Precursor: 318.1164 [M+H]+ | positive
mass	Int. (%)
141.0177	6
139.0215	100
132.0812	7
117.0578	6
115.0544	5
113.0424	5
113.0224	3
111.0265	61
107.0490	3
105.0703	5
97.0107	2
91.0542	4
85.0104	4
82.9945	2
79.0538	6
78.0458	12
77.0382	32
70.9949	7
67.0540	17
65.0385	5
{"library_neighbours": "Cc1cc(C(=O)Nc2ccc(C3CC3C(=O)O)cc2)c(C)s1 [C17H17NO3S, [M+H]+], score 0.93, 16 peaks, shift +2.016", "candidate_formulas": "C10H25ClN3O2PS (-0.8 ppm), C11H25Cl2N3OS (-1.3 ppm), C17H19NO3S (+1.8 ppm), C15H21F2NS2 (+2.4 ppm), C9H16ClN9O2 (-7.6 ppm); 49 CHNOPSFCl formulas within 10 ppm", "formula": "C17H19NO3S", "name": "3-[4-(2,5-dimethylthiophene-3-amido)phenyl]-2-methylpropanoic acid", "smiles": "Cc1cc(C(=O)Nc2ccc(CC(C)C(=O)O)cc2)c(C)s1", "instrument": "Bruker timsTOF Pro 2", "collision_energy": "60 eV", "ccs": "181.1"}
